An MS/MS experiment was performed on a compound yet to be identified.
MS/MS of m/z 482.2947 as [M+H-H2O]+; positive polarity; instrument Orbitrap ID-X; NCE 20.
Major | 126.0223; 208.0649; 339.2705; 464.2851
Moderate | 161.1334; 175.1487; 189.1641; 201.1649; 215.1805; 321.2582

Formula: C26H45NO6S
Smiles: CC(CCC(=O)NCCS(=O)(=O)O)C1CCC2C3C(O)CC4CC(O)CCC4(C)C3CCC12C
